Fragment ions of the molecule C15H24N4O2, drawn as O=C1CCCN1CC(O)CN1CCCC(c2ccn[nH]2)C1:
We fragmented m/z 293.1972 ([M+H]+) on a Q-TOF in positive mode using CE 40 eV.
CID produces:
LARGE (> 30 %):
98.0607 [C5H8NO+] 142.0871 [C7H12NO2+] 190.1345 [C11H16N3+]
MEDIUM (5–30 %):
70.0655 [C4H8N+] 86.0602 [C4H8NO+] 96.0815 [C6H10N+] 124.0765 [C7H10NO+] 133.0771 [C8H9N2+] 164.1184 [C9H14N3+]
SMALL (≤ 5 %):
69.0340 [C4H5O+] 100.0764 [C5H10NO+] 108.0808 [C7H10N+] 121.0764 [C7H9N2+] 131.0612 [C8H7N2+] 135.0929 [C8H11N2+] 293.1984 [C15H25N4O2+]
CCS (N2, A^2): 166.8
